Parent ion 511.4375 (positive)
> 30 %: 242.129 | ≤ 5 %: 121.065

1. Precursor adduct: [M]+
2. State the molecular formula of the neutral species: C32H55N4O+
3. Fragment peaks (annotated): 242.129 C14H16N3O+; 121.065 C8H9O+
4. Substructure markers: 121.065 = methoxybenzyl
5. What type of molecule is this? Anisoles
6. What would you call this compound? thonzonium
7. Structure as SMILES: CCCCCCCCCCCCCCCC[N+](C)(C)CCN(Cc1ccc(OC)cc1)c1ncccn1
8. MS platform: Orbitrap ID-X
9. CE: NCE 20
